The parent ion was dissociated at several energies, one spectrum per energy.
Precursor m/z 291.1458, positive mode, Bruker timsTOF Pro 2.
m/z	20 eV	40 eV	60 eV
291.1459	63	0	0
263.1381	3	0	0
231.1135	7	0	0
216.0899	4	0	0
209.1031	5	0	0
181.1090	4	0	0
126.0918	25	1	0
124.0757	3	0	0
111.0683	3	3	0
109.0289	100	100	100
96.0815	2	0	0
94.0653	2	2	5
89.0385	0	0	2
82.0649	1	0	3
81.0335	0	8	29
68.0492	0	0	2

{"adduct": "[M+H]+", "fragments": "126.0918 C7H12NO+; 109.0289 C6H5O2+; 81.0335 C5H5O+", "formula": "C14H18N4O3", "name": "4-[(3S,4S)-4-methoxy-1-(5-methylfuran-3-carbonyl)pyrrolidin-3-yl]-1-methyl-1H-1,2,3-triazole", "smiles": "COC1CN(C(=O)c2coc(C)c2)CC1c1cn(C)nn1"}
